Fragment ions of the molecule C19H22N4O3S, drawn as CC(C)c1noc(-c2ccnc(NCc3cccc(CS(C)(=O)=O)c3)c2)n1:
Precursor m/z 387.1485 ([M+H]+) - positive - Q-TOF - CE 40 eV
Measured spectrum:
{{78.047, 7},{103.055, 8},{104.063, 100},{119.050, 17},{121.041, 6},{175.062, 3},{183.048, 90},{195.092, 4},{196.099, 3},{198.116, 16},{223.087, 3},{237.114, 6},{238.122, 5},{241.098, 31},{265.109, 66},{266.116, 37},{307.156, 10},{308.164, 30},{345.103, 2}}
Ion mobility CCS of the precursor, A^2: 195.7
